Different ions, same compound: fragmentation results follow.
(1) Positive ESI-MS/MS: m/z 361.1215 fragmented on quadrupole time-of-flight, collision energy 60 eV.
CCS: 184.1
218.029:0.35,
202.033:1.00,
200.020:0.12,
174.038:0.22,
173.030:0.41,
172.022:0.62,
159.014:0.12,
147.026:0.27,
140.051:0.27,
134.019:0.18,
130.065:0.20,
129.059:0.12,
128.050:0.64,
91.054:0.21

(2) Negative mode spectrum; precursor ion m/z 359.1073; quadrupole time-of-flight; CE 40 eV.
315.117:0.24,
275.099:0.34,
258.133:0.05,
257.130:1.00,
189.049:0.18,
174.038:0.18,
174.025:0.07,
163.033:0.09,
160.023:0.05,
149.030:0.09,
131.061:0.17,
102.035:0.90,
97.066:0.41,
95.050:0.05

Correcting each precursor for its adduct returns 360.1142 from 361.1215 as [M+H]+; 360.1146 from 359.1073 as [M-H]-.
Q: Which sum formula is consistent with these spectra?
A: C18H20N2O4S
Q: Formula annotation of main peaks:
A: from the [M+H]+ precursor, 218.029 C11H8NO2S+; 202.033 C11H8NOS+; 173.030 C10H7NS+; 172.022 C10H6NS+; 128.050 C9H6N+
Q: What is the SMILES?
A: c1cc(CNC(=O)C2(O)CCCCC2)cc(-c2nc(C(=O)O)cs2)c1
